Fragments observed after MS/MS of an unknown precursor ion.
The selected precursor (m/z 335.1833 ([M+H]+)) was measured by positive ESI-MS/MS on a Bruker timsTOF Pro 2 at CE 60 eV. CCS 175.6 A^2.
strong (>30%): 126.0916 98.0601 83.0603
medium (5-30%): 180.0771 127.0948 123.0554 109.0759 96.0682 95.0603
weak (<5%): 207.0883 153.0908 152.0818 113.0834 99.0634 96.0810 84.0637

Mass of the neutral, [M+H]+ basis: 335.1833 - 1.0073 = 334.1760 Da
Searched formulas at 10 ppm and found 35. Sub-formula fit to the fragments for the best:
C15H22N6O3 +2.0 ppm, 94%
C13H24F2N6S +2.7 ppm, 94%
C10H23ClN10O +4.6 ppm, 94%
C10H20F2N10O -8.8 ppm, 94%
C13H21F3N6O +9.4 ppm, 94%
Coverage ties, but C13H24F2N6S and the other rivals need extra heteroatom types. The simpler C15H22N6O3 is right (+2.0 ppm; RDBE 8).
Breaking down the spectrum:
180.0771 C8H10N3O2+, loss of C7H13N3O
126.0916 C7H12NO+, loss of C8H11N5O2
98.0601 C5H8NO+, loss of C10H15N5O2
96.0682 C5H8N2+, loss of C10H15N4O3
83.0603 C4H7N2+, loss of C11H16N4O3
Matched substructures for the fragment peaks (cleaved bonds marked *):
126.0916 *CC1OCCN(CC)C1*
96.0682 *C(*)c1cncn1C
83.0603 *c1cncn1C
Structure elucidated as CCN1CCOC(CNC(=O)c2nonc2C)C1c1cncn1C; its formula is C15H22N6O3.
